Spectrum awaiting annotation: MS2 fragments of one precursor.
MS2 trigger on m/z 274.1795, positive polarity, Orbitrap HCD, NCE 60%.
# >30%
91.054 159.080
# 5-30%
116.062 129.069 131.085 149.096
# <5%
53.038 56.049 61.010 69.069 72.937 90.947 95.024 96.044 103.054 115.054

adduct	[M+H]+
neutral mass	273.1729
precursor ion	C17H24NO2+
fragments	159.080 C11H11O+, 131.085 C10H11+, 129.069 C10H9+, 116.062 C9H8+, 91.054 C7H7+
diagnostic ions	91.054 = benzyl/tropylium
formula	C17H23NO2
rdbe	7
groups	amide; alcohol; benzene ring; piperidine
smiles	CC1(O)CCCN(C(=O)c2ccc3c(c2)CCCC3)C1
